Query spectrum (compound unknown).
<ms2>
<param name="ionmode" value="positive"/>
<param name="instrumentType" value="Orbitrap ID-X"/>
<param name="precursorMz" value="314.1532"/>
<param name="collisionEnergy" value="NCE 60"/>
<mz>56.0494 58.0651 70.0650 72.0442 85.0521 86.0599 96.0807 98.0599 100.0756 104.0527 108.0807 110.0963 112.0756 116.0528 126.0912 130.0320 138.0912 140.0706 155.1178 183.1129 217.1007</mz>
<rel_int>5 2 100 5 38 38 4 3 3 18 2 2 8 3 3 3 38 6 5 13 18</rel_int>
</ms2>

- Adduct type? [M+H]+
- Molecular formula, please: C14H23N3O3S
- Which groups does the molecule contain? amide; lactam; tertiary amine; thioether; morpholine
- Inferred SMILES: O=C1NCCCC1N1CCOC(C(=O)N2CCSCC2)C1
